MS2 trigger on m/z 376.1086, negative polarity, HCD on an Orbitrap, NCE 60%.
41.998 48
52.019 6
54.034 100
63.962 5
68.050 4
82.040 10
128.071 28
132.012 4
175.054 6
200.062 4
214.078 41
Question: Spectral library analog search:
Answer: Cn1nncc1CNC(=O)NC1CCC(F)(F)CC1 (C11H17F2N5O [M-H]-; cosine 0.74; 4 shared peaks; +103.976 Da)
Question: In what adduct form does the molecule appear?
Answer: [M+Cl]-
Question: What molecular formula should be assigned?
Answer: C16H16FN7O
Question: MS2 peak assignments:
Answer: 214.078 C12H9FN3-, 54.034 C3H4N-, 41.998 CNO-
Question: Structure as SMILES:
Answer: Cn1nncc1C(=O)NC1CCc2nnc(-c3ccc(F)cc3)n2C1
